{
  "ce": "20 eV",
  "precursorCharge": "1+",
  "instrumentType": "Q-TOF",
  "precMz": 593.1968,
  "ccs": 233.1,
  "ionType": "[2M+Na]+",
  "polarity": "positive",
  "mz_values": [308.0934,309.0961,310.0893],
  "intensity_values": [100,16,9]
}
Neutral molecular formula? C13H19NO4S
